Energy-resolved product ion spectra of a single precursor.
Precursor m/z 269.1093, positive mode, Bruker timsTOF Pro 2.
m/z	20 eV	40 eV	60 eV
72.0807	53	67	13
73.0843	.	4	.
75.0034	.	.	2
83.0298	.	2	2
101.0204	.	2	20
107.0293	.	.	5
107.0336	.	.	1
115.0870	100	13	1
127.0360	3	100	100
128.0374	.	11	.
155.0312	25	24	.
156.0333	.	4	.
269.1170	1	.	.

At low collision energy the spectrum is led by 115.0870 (C5H11N2O+); at high energy, 127.0360 (C7H5F2+) takes over.
{"adduct": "[M+H]+", "fragments": "155.0312 C8H5F2O+; 127.0360 C7H5F2+; 115.0870 C5H11N2O+; 101.0204 C5H3F2+; 72.0807 C4H10N+", "formula": "C13H14F2N2O2", "smiles": "C=C(C)CNC(=O)NC1COc2cc(F)cc(F)c21"}
